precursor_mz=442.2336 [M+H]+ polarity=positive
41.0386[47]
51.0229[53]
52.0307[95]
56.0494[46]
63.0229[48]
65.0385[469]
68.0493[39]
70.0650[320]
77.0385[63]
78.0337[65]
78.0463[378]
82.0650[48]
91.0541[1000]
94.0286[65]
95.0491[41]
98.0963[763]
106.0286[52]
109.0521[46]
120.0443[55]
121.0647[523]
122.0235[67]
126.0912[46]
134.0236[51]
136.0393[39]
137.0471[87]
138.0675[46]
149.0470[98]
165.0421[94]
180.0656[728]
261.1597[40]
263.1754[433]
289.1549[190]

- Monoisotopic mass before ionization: 441.2264
- What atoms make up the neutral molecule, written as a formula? C24H31N3O5
- Assign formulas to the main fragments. 180.0656 C9H10NO3+, 121.0647 C8H9O+, 98.0963 C6H12N+, 91.0541 C7H7+, 65.0385 C5H5+
- Elucidated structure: COc1cccc(CNC(=O)C2(C)CCCN(C(=O)Nc3cc(OC)cc(OC)c3)C2)c1
- Identity: N1-(3,5-DIMETHOXYPHENYL)-N3-[(3-METHOXYPHENYL)METHYL]-3-METHYLPIPERIDINE-1,3-DICARBOXAMIDE
- Which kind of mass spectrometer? Orbitrap ID-X, MSn scans merged into one pseudo-MS2
- CE: stepped or merged NCE 20/30/40/60
